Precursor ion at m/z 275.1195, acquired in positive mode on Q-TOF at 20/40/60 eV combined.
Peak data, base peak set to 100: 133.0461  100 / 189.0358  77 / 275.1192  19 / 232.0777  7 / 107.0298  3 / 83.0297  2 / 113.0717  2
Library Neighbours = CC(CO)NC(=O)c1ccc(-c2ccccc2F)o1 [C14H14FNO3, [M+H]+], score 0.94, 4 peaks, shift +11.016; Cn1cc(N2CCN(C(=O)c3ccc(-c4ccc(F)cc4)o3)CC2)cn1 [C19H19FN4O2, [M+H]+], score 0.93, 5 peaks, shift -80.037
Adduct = [M+H]+
Neutral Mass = 274.1118
Formula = C15H15FN2O2
Smiles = O=C(c1ccc(-c2ccc(F)cc2)o1)N1CCNCC1
